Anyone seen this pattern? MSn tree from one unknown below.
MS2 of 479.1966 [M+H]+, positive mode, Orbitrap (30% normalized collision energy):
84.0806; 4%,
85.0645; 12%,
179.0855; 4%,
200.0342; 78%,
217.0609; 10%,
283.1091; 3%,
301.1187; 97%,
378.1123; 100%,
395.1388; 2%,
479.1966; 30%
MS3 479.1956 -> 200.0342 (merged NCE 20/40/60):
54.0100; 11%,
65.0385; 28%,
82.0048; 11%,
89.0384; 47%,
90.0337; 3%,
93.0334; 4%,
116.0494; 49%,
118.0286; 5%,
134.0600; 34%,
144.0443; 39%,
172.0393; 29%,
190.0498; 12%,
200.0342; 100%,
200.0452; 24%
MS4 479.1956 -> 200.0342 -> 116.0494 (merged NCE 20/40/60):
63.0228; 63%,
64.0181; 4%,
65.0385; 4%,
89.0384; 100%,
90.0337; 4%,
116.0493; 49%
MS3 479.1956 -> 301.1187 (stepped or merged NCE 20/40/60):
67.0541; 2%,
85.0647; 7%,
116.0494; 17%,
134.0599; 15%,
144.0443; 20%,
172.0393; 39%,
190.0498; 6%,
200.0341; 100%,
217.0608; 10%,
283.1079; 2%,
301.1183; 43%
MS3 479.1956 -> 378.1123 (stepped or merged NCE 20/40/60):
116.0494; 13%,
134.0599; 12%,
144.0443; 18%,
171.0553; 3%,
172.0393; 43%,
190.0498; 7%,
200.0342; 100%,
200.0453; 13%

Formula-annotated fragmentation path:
C30H27N2O4+ -(C19H21NO)-> C11H6NO3+ -(C3O3)-> C8H6N+
C30H27N2O4+ -(C14H10)-> C16H17N2O4+
C30H27N2O4+ -(C5H11NO)-> C25H16NO3+
Q: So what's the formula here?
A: C30H26N2O4
Q: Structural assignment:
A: O=C(NCC1CCCO1)c1cccc(N2C(=O)C3C4c5ccccc5C(c5ccccc54)C3C2=O)c1
